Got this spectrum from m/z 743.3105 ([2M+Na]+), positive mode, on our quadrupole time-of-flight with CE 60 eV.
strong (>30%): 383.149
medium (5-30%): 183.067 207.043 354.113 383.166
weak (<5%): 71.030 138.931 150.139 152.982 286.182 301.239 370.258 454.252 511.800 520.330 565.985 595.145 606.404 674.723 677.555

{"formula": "C18H24N4O2S", "smiles": "CCNc1nc(C(=O)N2CCN(c3ccccc3OCC)CC2)cs1", "name": "4-[4-(2-ethoxyphenyl)piperazine-1-carbonyl]-N-ethyl-1,3-thiazol-2-amine"}
